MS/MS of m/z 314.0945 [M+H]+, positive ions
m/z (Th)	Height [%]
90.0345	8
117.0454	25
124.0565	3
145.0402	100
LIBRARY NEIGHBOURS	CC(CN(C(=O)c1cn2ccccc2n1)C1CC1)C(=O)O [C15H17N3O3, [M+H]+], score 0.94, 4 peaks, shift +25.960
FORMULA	C16H12FN3O3
FRAGMENTS	124.0565 C7H7FN+
GROUPS	carboxylic acid; amide; benzene ring; pyrazole; aryl fluoride
SMILES	O=C(NC(C(=O)O)c1ccccc1F)c1cccc2cn[nH]c12
INSTRUMENT	Bruker timsTOF Pro 2
COLLISION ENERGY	40 eV
CCS	168.1
